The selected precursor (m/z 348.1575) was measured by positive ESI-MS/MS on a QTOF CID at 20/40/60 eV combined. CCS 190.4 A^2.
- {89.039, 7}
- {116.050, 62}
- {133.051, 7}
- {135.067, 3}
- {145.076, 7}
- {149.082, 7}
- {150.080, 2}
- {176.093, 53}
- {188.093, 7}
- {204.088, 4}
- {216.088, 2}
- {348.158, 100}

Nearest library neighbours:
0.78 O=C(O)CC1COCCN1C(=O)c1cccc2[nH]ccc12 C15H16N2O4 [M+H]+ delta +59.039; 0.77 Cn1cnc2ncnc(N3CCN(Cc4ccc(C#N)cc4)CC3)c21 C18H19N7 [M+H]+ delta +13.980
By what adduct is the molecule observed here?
[M+H]+
Possible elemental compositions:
C15H26FN3OS2 (+0.3 ppm), C18H17N7O (+2.2 ppm), C20H26ClNS (+8.0 ppm), C12H22ClN7O3 (+8.5 ppm); 59 CHNOPSFCl formulas within 10 ppm
Molecular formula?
C18H17N7O
Major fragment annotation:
176.093 C8H10N5+; 116.050 C8H6N+; 89.039 C7H5+
Proposed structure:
C(#N)c1ccc(CN2CCC(Nc3ncnc4c3cnn4C)C2=O)cc1
